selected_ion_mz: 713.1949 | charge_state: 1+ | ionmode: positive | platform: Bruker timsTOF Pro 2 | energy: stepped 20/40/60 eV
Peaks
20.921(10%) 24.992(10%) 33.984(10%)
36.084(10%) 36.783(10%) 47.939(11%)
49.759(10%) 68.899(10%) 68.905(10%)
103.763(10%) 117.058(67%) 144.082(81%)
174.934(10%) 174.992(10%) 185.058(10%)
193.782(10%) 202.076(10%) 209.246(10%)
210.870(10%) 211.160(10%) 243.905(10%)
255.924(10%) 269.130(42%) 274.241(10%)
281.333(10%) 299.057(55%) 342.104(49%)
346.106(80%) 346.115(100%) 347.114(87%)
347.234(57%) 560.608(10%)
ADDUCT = [2M+Na]+
FORMULA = C18H19NO4S
FRAGMENTS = 117.058 C8H7N+
SMILES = C1CC12CN(S(=O)(=O)c1c(OC)cccc1OC)c1ccccc12
NAME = 1'-(2,6-dimethoxybenzenesulfonyl)-1',2'-dihydrospiro[cyclopropane-1,3'-indole]
